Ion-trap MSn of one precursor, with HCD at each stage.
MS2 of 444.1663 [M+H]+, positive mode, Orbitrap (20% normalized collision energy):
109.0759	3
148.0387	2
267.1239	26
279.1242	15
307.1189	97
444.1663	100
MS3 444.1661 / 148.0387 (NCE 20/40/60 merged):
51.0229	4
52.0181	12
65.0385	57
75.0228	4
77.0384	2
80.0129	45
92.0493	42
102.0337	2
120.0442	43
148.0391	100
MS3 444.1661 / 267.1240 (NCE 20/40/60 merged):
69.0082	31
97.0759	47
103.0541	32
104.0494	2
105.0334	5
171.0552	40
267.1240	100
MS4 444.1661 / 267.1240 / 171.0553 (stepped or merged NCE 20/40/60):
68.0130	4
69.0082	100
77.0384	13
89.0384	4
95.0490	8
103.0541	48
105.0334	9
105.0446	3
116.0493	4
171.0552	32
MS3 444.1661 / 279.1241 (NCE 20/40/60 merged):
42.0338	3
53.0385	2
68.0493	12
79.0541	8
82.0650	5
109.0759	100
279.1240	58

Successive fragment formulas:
C24H22N5O4+, minus C16H16N4O2 gives C8H6NO2+
C24H22N5O4+, minus C9H7NO3 gives C15H15N4O+, minus C5H8N2 gives C10H7N2O+
C24H22N5O4+, minus C8H7NO3 gives C16H15N4O+
FORMULA: C24H21N5O4
SMILES: Cc1cc(C)n(-c2nc(-c3ccccc3)cc(=O)n2CC(=O)Nc2ccc3c(c2)OCO3)n1
